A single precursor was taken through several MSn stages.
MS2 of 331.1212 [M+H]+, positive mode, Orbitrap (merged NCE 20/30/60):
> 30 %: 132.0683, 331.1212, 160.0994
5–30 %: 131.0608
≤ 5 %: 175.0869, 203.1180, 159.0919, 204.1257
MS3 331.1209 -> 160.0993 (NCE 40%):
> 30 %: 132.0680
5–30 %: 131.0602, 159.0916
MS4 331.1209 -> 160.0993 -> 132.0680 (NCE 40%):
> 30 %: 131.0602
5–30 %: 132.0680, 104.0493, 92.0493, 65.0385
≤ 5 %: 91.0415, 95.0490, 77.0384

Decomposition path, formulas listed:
C18H20ClN2O2+ -(C8H8ClO2)-> C10H12N2+ -(C2H4)-> C8H8N2+
1. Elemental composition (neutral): C18H19ClN2O2
2. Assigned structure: CCOCCn1c(COc2ccc(Cl)cc2)nc2ccccc21
